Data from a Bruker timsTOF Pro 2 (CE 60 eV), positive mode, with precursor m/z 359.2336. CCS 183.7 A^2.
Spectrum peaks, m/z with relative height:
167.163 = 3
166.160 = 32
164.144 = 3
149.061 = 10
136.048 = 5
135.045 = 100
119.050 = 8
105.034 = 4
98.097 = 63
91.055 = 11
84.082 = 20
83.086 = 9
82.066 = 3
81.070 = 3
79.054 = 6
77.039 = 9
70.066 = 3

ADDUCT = [M+H]+
NEUTRAL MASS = 358.2256
PRECURSOR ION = C21H31N2O3+
DIAGNOSTIC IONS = 91.055 = benzyl/tropylium, 84.082 = tetrahydropyridinium (piperidine type), 77.039 = phenyl
FORMULA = C21H30N2O3
RDBE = 8
GROUPS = amide, tertiary amine, benzene ring, piperidine
SMILES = O=C(CCc1cccc2c1OCO2)NC1CCN(CC2CCCC2)CC1
NAME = 3-(1,3-dioxaindan-4-yl)-N-[1-(cyclopentylmethyl)piperidin-4-yl]propanamide
